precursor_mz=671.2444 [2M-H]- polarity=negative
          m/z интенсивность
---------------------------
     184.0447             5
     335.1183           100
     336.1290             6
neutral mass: 336.1256
formula: C15H20N4O3S
fragments: 335.1183 C15H19N4O3S-
instrument: Bruker timsTOF Pro 2
collision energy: 20 eV
ccs: 245.7
